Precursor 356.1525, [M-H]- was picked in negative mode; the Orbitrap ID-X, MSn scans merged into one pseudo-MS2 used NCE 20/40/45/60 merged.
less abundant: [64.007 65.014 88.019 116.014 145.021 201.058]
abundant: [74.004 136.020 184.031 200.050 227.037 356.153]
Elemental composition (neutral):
C18H20FN5O2
Structure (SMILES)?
c1cn(-c2cccc(F)c2C#N)nc1NC(=O)N1CCC(CCO)CC1
